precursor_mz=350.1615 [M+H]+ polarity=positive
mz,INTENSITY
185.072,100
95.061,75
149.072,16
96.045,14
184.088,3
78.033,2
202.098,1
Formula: C19H19N5O2
Fragments: 185.072 C11H9N2O+; 149.072 C8H9N2O+; 95.061 C5H7N2+
Groups: amide; benzene ring; pyridine; pyrazole
Smiles: Cn1ncc(C(=O)NCCC(=O)Nc2ccncc2)c1-c1ccccc1
Instrument: Bruker timsTOF Pro 2
Collision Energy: 40 eV
Ccs: 189.0
